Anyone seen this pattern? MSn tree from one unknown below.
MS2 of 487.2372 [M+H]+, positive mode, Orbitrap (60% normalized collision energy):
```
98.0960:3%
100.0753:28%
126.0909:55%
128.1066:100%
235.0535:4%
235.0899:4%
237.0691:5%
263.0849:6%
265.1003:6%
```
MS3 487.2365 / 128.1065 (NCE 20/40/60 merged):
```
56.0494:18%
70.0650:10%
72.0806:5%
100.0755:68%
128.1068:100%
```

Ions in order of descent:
C25H35N4O4S+, minus C18H21N3O3S gives C7H14NO+
- Formula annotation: C25H34N4O4S
- Any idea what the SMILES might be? N(C(=O)CSc1nc(=O)n(CCCN2CCOCC2)c2c1CCCC2)c1cc(C)ccc1OC
